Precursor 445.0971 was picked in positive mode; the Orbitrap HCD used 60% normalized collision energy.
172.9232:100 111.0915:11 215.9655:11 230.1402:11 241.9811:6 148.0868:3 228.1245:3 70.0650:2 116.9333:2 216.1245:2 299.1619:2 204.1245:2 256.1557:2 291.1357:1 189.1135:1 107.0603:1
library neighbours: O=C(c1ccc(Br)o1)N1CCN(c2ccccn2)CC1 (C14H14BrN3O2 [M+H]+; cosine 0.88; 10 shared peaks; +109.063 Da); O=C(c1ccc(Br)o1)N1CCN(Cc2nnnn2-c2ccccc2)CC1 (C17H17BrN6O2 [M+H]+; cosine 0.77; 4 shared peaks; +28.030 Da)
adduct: [M+H]+
formula: C19H21BrN6O2
smiles: Cc1nn(-c2ccc(N3CCN(C(=O)c4ccc(Br)o4)CC3)nn2)c(C)c1C
